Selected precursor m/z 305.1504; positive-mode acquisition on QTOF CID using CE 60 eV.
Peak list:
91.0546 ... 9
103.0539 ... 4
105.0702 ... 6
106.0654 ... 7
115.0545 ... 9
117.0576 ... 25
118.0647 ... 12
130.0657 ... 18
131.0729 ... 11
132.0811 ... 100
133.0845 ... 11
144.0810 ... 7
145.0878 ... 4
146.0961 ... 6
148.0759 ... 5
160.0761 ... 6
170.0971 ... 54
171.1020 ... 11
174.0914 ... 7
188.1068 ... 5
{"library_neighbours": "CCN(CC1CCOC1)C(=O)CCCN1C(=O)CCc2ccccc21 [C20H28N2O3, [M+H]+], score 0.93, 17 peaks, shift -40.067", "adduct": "[M+H]+", "neutral_mass": "304.1423", "formula": "C16H20N2O4", "fragments": "174.0914 C11H12NO+, 170.0971 C12H12N+, 132.0811 C9H10N+, 131.0729 C9H9N+, 130.0657 C9H8N+, 117.0576 C8H7N+, 115.0545 C9H7+, 91.0546 C7H7+", "groups": "carboxylic acid, amide, lactam, benzene ring", "smiles": "CN(CC(=O)O)C(=O)CCCN1C(=O)CCc2ccccc21", "name": "2-[N-methyl-4-(2-oxo-1,2,3,4-tetrahydroquinolin-1-yl)butanamido]acetic acid"}
